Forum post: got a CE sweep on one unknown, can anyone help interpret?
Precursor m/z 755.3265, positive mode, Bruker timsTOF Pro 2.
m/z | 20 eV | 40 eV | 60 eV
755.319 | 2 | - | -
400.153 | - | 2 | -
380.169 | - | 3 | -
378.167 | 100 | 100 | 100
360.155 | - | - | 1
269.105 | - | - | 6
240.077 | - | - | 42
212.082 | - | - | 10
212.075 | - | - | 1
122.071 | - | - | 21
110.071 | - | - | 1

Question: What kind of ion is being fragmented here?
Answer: [2M+H]+
Question: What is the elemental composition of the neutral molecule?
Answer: C19H19N7O2
Question: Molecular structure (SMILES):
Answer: Cc1nn(C)c2nc(-c3ccco3)cc(C(=O)NCc3nnc4n3CCC4)c12
